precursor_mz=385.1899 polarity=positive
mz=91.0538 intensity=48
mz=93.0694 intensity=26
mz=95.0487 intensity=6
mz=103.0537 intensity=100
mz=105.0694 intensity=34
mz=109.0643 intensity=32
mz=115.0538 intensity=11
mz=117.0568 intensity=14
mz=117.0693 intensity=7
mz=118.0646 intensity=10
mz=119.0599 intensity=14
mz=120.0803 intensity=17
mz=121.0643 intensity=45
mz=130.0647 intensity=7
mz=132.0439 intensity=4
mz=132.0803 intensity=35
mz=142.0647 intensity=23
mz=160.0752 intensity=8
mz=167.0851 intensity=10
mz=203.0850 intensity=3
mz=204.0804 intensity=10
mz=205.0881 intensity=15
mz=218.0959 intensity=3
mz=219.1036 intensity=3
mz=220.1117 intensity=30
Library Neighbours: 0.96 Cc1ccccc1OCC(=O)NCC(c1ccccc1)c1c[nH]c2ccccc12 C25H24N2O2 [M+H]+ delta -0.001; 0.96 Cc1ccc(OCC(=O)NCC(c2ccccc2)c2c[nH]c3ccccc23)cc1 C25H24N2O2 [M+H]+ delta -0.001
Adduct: [M+H]+
Formula: C25H24N2O2
Fragments: 220.1117 C16H14N+, 132.0803 C9H10N+, 121.0643 C8H9O+, 109.0643 C7H9O+, 105.0694 C8H9+, 103.0537 C8H7+, 93.0694 C7H9+, 91.0538 C7H7+
Groups: amide, benzene ring, indole
Smiles: Cc1cccc(OCC(=O)NCC(c2ccccc2)c2c[nH]c3ccccc23)c1
Instrument: Orbitrap ID-X
Collision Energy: NCE 60
